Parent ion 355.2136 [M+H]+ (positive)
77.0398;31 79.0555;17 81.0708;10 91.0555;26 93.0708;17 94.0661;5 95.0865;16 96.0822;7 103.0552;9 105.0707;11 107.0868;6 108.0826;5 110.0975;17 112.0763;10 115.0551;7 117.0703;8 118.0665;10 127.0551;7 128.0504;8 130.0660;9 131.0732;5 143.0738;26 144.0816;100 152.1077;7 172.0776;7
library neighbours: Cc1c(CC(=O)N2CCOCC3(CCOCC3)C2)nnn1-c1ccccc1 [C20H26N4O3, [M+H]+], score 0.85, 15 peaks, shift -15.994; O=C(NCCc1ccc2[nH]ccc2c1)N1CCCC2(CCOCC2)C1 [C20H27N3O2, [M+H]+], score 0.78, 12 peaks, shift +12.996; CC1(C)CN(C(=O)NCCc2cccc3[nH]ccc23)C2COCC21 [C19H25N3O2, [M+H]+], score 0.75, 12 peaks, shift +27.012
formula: C20H26N4O2
fragments: 110.0975 C7H12N+; 93.0708 C7H9+; 91.0555 C7H7+; 79.0555 C6H7+; 77.0398 C6H5+
rdbe: 10
smiles: Cc1c(CC(=O)N2CCC3(CCOCC3)C2C)nnn1-c1ccccc1
instrument: Bruker timsTOF Pro 2
collision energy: 60 eV
ccs: 193.3
